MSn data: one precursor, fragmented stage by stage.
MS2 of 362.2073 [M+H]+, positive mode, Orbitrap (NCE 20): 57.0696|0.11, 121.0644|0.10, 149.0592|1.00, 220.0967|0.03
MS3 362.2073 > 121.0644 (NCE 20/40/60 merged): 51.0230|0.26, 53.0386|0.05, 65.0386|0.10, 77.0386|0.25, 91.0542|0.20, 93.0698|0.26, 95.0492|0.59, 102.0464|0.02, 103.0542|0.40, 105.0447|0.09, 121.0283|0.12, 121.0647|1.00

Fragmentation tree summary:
C19H28N3O4+ -(C11H19N3O3)-> C8H9O+
Question: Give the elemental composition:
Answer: C19H27N3O4
Question: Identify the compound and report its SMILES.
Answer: CCOc1ccccc1C(=O)N(C)Cc1nc(C(C)OCC(C)C)no1
